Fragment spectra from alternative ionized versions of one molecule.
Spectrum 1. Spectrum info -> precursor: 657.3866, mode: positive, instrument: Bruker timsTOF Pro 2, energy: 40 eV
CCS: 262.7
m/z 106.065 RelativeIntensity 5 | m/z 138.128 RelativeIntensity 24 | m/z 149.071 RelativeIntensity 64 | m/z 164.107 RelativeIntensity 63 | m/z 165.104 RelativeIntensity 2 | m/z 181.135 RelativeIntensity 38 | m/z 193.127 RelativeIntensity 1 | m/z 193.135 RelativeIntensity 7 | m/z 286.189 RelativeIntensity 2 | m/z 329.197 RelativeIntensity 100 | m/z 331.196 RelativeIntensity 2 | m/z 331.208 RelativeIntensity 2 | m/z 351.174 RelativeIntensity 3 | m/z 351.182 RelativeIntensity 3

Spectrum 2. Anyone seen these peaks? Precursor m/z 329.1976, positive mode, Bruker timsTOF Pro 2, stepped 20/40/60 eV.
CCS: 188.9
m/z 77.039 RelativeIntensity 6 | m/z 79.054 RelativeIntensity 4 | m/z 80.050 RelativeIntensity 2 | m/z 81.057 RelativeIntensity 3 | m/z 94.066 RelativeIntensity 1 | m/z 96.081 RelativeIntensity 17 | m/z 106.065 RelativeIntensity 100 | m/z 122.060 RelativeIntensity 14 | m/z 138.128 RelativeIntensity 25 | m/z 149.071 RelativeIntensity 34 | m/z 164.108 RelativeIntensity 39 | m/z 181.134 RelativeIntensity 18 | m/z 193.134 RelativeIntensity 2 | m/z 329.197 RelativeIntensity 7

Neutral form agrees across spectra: 328.1897 from 657.3866 as [2M+H]+; 328.1903 from 329.1976 as [M+H]+.
Formula: C18H24N4O2
Fragments: from the [M+H]+ precursor, 181.134 C10H17N2O+; 164.108 C10H14NO+; 149.071 C8H9N2O+; 138.128 C9H16N+; 106.065 C7H8N+
Smiles: Cc1cc(C(=O)NCc2ccc(NC(N)=O)cc2)c(C)n1C(C)C
